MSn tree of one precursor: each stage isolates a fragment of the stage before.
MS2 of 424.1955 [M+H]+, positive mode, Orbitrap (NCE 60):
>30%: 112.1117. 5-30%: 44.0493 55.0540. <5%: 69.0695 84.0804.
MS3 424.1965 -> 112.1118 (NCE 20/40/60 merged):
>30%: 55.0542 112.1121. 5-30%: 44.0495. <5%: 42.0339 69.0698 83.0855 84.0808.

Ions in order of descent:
C20H25F3N5O2+ -(C13H11F3N4O2)-> C7H14N+
{"formula": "C20H24F3N5O2", "smiles": "CC1CCCCN1CC(=O)Nc1ccc(F)c(NC(=O)c2cnn(C)c2C(F)F)c1"}
